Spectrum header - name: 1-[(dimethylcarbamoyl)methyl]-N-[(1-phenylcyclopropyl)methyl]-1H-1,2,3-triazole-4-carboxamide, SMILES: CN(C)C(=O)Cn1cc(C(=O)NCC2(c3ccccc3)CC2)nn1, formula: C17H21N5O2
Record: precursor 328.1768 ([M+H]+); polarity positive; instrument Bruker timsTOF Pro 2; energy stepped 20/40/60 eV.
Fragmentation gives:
{77.039, 0.08} C6H5+, {82.029, 0.06}, {86.061, 0.58} C4H8NO+, {91.055, 0.58} C7H7+, {103.055, 0.50} C8H7+, {115.055, 0.09} C9H7+, {116.062, 0.16} C9H8+, {125.071, 0.13}, {127.087, 0.11}, {128.063, 0.06} C10H8+
{129.070, 0.11} C10H9+, {131.086, 0.80} C10H11+, {148.113, 0.08} C10H14N+, {153.066, 1.00}, {181.073, 0.06} C7H9N4O2+, {198.099, 0.23} C7H12N5O2+, {227.118, 0.18}
Collision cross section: 180.9
